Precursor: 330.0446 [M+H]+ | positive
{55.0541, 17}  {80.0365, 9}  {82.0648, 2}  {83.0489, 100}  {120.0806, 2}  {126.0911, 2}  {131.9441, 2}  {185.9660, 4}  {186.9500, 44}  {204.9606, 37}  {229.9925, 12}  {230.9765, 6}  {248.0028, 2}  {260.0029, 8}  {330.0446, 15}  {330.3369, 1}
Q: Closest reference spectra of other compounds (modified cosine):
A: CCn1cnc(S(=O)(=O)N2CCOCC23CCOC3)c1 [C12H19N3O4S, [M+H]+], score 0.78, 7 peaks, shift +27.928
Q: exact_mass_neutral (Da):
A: 329.0375
Q: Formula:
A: C12H16BrN3O3
Q: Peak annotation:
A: 260.0029 C8H11BrN3O2+; 230.9765 C7H8BrN2O2+; 229.9925 C7H9BrN3O+; 186.9500 C5H4BrN2O+; 185.9660 C5H5BrN3+; 83.0489 C5H7O+; 80.0365 C4H4N2+; 55.0541 C4H7+
Q: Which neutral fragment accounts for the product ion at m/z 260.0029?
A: C4H6O
Q: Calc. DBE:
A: 6
Q: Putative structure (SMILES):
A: Cn1cc(Br)c(C(=O)N2CCOC3(CCOC3)C2)n1
Q: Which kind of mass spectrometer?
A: Orbitrap ID-X
Q: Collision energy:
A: merged NCE 20/30/60
